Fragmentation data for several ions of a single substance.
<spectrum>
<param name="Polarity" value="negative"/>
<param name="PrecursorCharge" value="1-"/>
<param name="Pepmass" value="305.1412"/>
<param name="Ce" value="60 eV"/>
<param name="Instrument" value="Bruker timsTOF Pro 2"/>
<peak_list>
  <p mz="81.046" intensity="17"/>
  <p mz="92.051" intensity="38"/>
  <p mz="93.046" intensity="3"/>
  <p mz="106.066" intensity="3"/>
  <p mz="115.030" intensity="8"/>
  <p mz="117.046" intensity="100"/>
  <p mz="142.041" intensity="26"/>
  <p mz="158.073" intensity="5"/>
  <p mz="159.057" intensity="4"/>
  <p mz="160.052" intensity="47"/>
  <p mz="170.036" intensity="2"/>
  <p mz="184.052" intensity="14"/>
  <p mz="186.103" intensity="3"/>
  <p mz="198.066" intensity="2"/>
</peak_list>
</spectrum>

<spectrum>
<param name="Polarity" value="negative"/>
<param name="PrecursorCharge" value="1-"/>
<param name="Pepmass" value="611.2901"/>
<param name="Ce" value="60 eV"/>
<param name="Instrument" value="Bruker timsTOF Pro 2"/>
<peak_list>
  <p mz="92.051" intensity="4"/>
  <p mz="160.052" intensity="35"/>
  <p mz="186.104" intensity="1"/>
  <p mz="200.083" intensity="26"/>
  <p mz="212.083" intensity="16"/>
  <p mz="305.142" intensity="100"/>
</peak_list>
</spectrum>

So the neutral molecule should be 306.1485 from 305.1412 as [M-H]-; 306.1487 from 611.2901 as [2M-H]-.
Question: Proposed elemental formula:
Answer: C18H18N4O
Question: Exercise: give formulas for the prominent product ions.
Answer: from the [M-H]- precursor, 160.052 C8H6N3O-; 142.041 C8H4N3-; 117.046 C7H5N2-; 92.051 C6H6N-; 81.046 C4H5N2-
Question: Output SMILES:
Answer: O=c1[nH]c(NC2CCN(c3ccccc3)C2)nc2ccccc12
Question: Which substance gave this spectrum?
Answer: 2-[(1-phenylpyrrolidin-3-yl)amino]-3,4-dihydroquinazolin-4-one
